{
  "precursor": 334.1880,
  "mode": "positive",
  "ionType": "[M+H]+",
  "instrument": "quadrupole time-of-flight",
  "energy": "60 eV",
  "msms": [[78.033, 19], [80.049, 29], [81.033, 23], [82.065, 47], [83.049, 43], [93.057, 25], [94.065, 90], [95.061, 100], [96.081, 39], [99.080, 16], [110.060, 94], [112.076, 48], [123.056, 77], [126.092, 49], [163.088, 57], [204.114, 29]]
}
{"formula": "C16H23N5O3", "smiles": "CCc1noc(CN2CCC(OC)(c3nc(C4CC4)no3)CC2)n1"}
